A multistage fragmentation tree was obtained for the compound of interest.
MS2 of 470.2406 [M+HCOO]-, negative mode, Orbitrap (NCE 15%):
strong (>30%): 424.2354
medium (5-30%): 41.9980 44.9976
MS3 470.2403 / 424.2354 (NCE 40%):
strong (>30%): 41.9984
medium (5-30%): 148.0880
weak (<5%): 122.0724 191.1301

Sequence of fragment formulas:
C24H32N5O5-, minus CH2O2 gives C23H30N5O3-
Provide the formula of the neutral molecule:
C23H31N5O3
Q: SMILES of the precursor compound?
COc1ccccc1CC(C)CC(=O)N1CCN(c2nnc(C)c(C)c2C(N)=O)CC1
